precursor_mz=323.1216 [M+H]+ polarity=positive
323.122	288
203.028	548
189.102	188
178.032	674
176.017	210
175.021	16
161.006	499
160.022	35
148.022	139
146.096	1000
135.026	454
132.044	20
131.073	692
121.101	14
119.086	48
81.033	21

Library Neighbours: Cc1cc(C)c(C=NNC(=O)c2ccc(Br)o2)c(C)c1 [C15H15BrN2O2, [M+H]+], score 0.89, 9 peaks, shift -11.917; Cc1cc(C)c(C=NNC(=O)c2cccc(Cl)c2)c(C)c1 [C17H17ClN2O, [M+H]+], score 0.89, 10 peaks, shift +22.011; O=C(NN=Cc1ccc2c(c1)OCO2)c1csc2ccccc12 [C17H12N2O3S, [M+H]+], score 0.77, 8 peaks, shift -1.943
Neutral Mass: 322.1140
Formula: C19H18N2OS
Precursor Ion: C19H19N2OS+
Fragments: 203.028 C10H7N2OS+; 178.032 C9H8NOS+; 161.006 C9H5OS+; 146.096 C10H12N+; 131.073 C9H9N+
Smiles: Cc1cc(C)c(C=NNC(=O)c2csc3ccccc23)c(C)c1
Name: N'-(mesitylmethylene)-1-benzothiophene-3-carbohydrazide
Instrument: Orbitrap ID-X
Collision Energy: NCE 30%
